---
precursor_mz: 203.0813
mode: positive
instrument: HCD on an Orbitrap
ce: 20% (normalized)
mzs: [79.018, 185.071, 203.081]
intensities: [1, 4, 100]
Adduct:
[M+H]+
Mass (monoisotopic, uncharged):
202.0742
Which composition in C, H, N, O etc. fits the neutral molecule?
C11H10N2O2
Ion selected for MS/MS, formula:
C11H11N2O2+
Main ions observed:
185.071 C11H9N2O+
In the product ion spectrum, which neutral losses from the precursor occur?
H2O (water) to 185.071
What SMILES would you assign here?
c1(Cc2ccccc2)cc(C(=O)O)n[nH]1
